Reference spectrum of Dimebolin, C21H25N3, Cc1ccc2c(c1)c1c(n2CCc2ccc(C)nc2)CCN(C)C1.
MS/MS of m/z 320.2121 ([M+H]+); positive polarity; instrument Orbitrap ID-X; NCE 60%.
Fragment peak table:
Mz <- c(44.0495, 91.0541, 92.0494, 93.0697, 95.0490, 120.0807, 158.0963, 171.1043, 247.1227, 261.1382, 262.1460)
h <- c(6, 2, 2, 3, 2, 100, 7, 3, 3, 20, 7)
ion <- c("C2H6N+", "C7H7+", "C6H6N+", NA, NA, "C8H10N+", "C11H12N+", "C12H13N+", "C17H15N2+", "C18H17N2+", "C18H18N2+")
